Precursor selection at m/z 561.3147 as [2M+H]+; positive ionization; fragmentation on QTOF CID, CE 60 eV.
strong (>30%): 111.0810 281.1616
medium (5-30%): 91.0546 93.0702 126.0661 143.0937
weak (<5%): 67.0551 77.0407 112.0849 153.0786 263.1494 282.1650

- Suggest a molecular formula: C13H20N4O3
- Proposed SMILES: O=C(NCCCc1nc(=O)[nH][nH]1)C1OCC2CCCC21
